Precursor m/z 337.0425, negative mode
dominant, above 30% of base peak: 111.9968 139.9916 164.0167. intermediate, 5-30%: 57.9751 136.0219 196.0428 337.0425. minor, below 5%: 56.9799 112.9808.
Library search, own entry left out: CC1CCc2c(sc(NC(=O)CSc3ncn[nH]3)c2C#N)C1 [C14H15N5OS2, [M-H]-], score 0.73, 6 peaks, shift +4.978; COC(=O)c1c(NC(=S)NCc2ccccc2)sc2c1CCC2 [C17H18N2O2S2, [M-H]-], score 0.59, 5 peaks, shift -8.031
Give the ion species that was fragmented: [M-H]-
What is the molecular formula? C13H14N4O3S2
Write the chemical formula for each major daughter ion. 196.0428 C9H10NO2S-, 164.0167 C8H6NOS-, 139.9916 C4H2N3OS-, 136.0219 C7H6NS-, 111.9968 C3H2N3S-, 57.9751 CNS-, 56.9799 C2HS-
Putative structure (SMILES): c1n[nH]c(SCC(=O)Nc2sc3c(c2C(=O)OC)CCC3)n1
Instrument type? Orbitrap ID-X
Collision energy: merged NCE 20/30/60
